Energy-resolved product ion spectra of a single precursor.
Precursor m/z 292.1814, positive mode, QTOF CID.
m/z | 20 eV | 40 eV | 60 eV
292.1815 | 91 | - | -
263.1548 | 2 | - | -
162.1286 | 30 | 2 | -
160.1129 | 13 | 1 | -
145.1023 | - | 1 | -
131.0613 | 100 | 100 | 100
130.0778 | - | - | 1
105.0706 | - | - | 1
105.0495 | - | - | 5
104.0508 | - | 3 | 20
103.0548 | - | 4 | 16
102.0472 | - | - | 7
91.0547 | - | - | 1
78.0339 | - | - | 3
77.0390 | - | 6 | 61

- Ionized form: [M+H]+
- Determine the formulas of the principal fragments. 162.1286 C11H16N+; 160.1129 C11H14N+; 131.0613 C8H7N2+; 103.0548 C8H7+; 77.0390 C6H5+
- Anyone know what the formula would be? C19H21N3
- Predicted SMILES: Cc1ccccc1C1CCN(Cc2ccc3cn[nH]c3c2)C1
